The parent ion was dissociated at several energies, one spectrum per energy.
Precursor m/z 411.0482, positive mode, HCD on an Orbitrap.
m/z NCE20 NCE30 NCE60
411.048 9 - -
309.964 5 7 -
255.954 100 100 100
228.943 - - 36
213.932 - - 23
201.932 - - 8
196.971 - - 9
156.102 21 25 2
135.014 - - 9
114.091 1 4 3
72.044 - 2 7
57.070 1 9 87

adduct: [M+H]+
fragments: 255.954 C8H7BrN3S+, 156.102 C8H14NO2+, 57.070 C4H9+
formula: C16H19BrN4O2S
smiles: CC(C)(C)C(=O)NCCC(=O)Nc1nc(-c2ccc(Br)cn2)cs1
